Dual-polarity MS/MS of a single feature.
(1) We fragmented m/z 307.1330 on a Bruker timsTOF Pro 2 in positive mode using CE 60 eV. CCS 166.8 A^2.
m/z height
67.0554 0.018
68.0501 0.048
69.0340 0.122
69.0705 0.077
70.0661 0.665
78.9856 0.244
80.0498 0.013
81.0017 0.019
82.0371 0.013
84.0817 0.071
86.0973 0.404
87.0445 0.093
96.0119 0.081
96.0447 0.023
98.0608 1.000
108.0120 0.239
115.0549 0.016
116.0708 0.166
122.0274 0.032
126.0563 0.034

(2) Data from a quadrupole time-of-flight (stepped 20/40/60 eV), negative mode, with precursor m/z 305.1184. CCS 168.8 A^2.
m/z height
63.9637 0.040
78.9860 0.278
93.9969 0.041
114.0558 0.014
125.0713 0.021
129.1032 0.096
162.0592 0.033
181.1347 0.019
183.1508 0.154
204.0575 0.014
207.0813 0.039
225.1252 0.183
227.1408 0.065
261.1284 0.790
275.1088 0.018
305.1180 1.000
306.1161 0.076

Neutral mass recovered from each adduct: 306.1257 from 307.1330 as [M+H]+, 306.1257 from 305.1184 as [M-H]-.
Formula	C12H22N2O5S
Fragments	from the [M-H]- precursor, 261.1284 C11H21N2O3S-, 225.1252 C11H17N2O3-, 183.1508 C10H19N2O-, 129.1032 C6H13N2O-, 78.9860 CH3O2S-
Smiles	CCC(C)C(NS(C)(=O)=O)C(=O)N1CCC(C(=O)O)C1
